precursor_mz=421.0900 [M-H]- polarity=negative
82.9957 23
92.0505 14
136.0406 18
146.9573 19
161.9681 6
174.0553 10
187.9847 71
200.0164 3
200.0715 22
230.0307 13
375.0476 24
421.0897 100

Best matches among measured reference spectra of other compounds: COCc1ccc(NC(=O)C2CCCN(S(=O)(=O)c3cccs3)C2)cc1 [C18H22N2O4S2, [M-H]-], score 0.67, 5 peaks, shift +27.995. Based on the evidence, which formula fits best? C19H22N2O5S2. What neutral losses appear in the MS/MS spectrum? C2H6O (ethanol) to 375.0476. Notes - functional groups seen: ester, amide, sulfonamide, benzene ring, piperidine, thiophene. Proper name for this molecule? ethyl 2-[1-(thiophene-2-sulfonyl)piperidine-3-amido]benzoate. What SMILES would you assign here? CCOC(=O)c1ccccc1NC(=O)C1CCCN(S(=O)(=O)c2cccs2)C1. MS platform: Bruker timsTOF Pro 2. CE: 20/40/60 eV combined. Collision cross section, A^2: 191.2.
